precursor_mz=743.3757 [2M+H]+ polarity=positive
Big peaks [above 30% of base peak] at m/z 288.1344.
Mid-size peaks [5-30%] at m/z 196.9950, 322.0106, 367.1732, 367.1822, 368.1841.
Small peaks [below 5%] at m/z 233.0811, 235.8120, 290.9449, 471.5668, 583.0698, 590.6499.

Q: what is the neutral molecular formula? C20H25N3O4
Q: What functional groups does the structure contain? amide, benzene ring
2D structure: Cc1noc(C)c1CC(=O)Nc1ccc2c(c1)N(C(=O)C(C)(C)C)CCO2
MS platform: Bruker timsTOF Pro 2
Energy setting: 60 eV
Collision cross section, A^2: 245.0
